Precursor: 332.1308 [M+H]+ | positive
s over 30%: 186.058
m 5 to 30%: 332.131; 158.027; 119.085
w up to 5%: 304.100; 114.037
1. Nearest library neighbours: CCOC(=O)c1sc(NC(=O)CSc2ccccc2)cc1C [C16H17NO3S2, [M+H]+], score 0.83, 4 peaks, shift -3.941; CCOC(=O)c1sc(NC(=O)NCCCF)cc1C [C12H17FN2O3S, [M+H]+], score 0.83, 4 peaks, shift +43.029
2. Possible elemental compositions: C19H14FN5 (+0.6 ppm), C18H21NO3S (-2.1 ppm), C18H18FNO4 (+4.6 ppm); 28 CHNOPSFCl formulas within 5 ppm
3. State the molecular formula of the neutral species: C18H21NO3S
4. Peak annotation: 186.058 C8H12NO2S+; 158.027 C6H8NO2S+; 119.085 C9H11+
5. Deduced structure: CCOC(=O)c1sc(NC(=O)Cc2ccc(C)c(C)c2)cc1C
6. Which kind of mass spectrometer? Orbitrap ID-X
7. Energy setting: 20% (normalized)
